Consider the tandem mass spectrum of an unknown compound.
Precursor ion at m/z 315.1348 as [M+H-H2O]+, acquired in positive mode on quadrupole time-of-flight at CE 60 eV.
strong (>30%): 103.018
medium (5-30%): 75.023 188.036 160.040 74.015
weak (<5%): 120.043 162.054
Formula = C17H20N2O5
Groups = carboxylic acid, amide, imide, benzene ring
Smiles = CCC(CC)(CNC(=O)c1ccc2c(c1)C(=O)N(C)C2=O)C(=O)O
